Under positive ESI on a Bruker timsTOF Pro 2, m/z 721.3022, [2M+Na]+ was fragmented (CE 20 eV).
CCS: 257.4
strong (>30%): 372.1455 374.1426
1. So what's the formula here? C18H24ClN3O2
2. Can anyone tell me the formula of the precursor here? C36H48Cl2N6NaO4+
3. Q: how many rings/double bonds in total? 8
